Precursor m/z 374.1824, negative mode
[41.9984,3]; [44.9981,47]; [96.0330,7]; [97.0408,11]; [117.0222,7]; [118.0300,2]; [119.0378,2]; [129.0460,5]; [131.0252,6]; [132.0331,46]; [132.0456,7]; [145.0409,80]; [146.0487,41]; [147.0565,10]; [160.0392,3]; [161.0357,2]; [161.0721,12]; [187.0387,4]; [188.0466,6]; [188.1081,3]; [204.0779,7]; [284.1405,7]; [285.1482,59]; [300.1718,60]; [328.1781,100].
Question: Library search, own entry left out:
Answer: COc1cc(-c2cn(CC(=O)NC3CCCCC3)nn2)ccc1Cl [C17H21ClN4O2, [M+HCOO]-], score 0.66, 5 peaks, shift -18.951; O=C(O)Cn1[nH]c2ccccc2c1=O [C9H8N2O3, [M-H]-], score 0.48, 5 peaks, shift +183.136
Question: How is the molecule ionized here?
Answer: [M+HCOO]-
Question: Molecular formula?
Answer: C17H23N5O2
Question: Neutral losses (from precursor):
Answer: CH2O2 (formic acid from the adduct) to 328.1781
Question: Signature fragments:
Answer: 41.9984 = cyanate
Question: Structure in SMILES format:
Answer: COc1ccc(-c2cn(CC(=O)NC3CCCCCC3)nn2)cn1
Question: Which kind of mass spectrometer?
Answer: Orbitrap ID-X, MSn scans merged into one pseudo-MS2
Question: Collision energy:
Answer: NCE 15/20/40/60 merged
